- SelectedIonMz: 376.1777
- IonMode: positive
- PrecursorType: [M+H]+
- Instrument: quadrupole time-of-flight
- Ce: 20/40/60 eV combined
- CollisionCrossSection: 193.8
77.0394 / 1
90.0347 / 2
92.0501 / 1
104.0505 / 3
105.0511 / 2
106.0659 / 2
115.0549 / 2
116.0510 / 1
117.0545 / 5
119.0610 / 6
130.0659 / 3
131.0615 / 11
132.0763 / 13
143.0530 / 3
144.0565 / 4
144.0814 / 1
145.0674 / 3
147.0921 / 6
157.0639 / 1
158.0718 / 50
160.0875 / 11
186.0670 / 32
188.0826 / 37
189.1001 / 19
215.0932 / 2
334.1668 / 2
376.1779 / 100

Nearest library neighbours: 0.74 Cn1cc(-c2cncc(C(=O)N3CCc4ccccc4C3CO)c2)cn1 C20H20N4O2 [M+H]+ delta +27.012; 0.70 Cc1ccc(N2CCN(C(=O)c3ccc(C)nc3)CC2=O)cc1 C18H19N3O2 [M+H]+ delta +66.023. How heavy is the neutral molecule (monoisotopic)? 375.1695. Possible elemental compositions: C21H21N5O2 (+2.4 ppm), C15H28F3NO4S (+3.5 ppm), C18H22F5N3 (-7.9 ppm); 72 CHNOPSFCl formulas within 10 ppm. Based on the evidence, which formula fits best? C21H21N5O2. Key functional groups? amide; benzene ring; pyridine; pyrazole. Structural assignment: CC(=O)Nc1cccc2c1CCN(C(=O)c1cncc(-c3cnn(C)c3)c1)C2.
